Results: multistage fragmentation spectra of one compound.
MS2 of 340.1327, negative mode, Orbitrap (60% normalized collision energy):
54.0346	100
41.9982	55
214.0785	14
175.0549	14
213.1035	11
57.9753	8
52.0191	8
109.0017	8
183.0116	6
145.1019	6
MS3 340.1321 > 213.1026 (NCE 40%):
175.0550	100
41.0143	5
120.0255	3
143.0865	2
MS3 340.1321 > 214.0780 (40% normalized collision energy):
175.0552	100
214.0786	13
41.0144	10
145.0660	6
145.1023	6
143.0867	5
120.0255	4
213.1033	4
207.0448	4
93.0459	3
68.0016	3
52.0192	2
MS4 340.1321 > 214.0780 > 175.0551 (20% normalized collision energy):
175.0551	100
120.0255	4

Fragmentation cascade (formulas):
C16H15FN7O- -(C4H6N4O)-> C12H9FN3- -(C3H3)-> C9H6FN3-
Adduct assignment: [M-H]-. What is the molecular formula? C16H16FN7O. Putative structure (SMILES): Cn1nncc1C(=O)NC1CCc2nnc(-c3ccc(F)cc3)n2C1.
